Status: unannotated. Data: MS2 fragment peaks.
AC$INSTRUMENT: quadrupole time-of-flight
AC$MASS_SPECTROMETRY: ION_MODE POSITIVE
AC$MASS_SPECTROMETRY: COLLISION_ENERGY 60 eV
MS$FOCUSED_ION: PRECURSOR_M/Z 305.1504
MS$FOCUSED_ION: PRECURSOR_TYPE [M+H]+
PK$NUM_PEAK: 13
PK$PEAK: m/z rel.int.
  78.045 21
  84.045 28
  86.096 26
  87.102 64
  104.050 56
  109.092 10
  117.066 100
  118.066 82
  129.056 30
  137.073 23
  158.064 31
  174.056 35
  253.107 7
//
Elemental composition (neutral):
C16H20N2O4
Structural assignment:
CC(C)CN1CC(C(=O)Nc2cccc(C(=O)O)c2)CC1=O
